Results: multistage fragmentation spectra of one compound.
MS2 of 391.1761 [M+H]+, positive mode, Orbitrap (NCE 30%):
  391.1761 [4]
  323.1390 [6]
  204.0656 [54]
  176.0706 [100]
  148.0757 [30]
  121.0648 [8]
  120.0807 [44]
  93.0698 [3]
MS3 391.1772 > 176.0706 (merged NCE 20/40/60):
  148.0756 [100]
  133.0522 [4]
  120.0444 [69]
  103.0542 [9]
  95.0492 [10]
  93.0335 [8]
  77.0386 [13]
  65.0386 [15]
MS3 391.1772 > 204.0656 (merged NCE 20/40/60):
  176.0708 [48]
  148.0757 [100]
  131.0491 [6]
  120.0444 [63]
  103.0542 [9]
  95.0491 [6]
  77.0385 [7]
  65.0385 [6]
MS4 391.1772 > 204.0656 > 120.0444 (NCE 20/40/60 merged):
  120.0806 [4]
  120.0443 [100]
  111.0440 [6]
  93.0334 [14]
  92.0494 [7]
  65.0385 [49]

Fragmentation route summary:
C22H23N4O3+ -(C12H13N3O)-> C10H10NO2+
C22H23N4O3+ -(C11H13N3)-> C11H10NO3+ -(C4H4O2)-> C7H6NO+
FORMULA	C22H22N4O3
SMILES	CC1Oc2ccccc2N(CC(=O)NCc2ccccc2Cn2ccnc2)C1=O
